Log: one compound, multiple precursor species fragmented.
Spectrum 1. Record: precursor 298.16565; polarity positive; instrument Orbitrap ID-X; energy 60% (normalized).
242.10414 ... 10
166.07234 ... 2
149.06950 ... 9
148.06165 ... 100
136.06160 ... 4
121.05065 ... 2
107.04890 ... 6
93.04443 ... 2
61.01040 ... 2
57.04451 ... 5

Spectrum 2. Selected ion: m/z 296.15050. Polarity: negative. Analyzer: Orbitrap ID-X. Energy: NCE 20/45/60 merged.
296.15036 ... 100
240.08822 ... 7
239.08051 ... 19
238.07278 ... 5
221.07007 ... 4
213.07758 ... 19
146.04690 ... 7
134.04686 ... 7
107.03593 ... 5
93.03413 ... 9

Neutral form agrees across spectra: 297.1584 from 298.16565 as [M+H]+; 297.1578 from 296.15050 as [M-H]-.
Question: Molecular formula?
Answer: C16H19N5O
Question: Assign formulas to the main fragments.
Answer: from the [M-H]- precursor, 240.08822 C12H10N5O-; 239.08051 C12H9N5O-; 146.04690 C6H4N5-; 134.04686 C5H4N5-; 93.03413 C6H5O-
Question: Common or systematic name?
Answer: 2OH-BNPP1
Question: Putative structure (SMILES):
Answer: CC(C)(C)n1nc(Cc2ccccc2O)c2c(N)ncnc21
